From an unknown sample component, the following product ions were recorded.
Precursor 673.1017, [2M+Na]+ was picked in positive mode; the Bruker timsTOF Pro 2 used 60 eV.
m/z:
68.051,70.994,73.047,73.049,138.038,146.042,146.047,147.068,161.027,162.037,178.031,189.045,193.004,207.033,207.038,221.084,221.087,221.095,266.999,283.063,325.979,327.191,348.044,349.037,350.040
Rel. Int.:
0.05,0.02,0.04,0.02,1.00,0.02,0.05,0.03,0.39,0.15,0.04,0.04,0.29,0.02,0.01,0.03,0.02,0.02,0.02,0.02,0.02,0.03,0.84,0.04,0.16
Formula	C13H15N3O3S2
Smiles	O=S(=O)(Cc1csc(C2CC2)n1)Cc1noc(C2CC2)n1
